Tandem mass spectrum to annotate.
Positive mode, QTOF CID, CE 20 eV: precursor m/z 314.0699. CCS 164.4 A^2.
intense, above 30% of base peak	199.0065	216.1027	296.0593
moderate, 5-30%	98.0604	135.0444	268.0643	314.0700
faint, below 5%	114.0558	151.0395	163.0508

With [M+H]+ as the ion type, we get M = 314.0699 - 1.0073 = 313.0626.
The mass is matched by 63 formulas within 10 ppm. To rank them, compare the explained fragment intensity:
C13H15NO6S +2.0 ppm, 98%
C11H9F2N5O4 +1.2 ppm, 70%
C7H14ClFN7O2P +2.3 ppm, 70%
C16H12ClN3O2 +2.6 ppm, 70%
C15H12N3O3P +3.2 ppm, 70%
Of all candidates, C13H15NO6S explains the product ions best (+2.0 ppm, RDBE 7).
Interpretation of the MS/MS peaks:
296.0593 C13H14NO5S+, loss of water (H2O)
268.0643 C12H14NO4S+, loss of formic acid (or H2O + CO) (CH2O2)
199.0065 C8H7O4S+, loss of C5H9NO2
135.0444 C8H7O2+, loss of C5H9NO4S
98.0604 C5H8NO+, loss of C8H8O5S
Conclusion: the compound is O=C(O)C1CCN(S(=O)(=O)c2ccc3c(c2)OCCO3)C1, formula C13H15NO6S.
Isomers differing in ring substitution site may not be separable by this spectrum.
